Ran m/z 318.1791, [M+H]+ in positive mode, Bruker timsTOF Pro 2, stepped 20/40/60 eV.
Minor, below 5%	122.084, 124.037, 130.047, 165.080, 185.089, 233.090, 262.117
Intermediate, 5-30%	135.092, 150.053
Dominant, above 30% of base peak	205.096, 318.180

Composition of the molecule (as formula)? C15H22F3N3O. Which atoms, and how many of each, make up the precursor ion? C15H23F3N3O+. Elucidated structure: C=C(C)CCNC(=O)C(C)c1c(C)nn(CC(F)(F)F)c1C.
